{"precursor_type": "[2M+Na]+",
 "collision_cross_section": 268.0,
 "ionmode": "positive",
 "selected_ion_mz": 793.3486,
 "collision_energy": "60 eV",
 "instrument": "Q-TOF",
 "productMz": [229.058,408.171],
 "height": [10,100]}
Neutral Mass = 385.1802
Precursor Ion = C42H48F2N6NaO6+
Formula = C21H24FN3O3
Rdbe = 11
Groups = amide, urea, benzene ring, pyrrolidine, aryl fluoride
Smiles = NC(=O)COc1cccc(CNC(=O)N2CCC(Cc3ccc(F)cc3)C2)c1
